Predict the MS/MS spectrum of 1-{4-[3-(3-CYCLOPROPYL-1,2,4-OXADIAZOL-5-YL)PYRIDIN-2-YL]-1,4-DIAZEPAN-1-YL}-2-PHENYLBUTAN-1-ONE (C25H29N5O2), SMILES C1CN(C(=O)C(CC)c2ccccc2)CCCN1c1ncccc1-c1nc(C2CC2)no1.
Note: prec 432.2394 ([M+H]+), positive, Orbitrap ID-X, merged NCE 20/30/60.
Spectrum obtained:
[58.065, 6] "C3H8N+"
[91.054, 100] "C7H7+"
[119.085, 33] "C9H11+"
[147.055, 16]
[161.071, 21]
[165.066, 6]
[179.081, 4]
[204.138, 26] "C13H18NO+"
[229.108, 31] "C12H13N4O+"
[243.124, 10] "C13H15N4O+"
[286.167, 52] "C15H20N5O+"
[432.240, 70] "C25H30N5O2+"
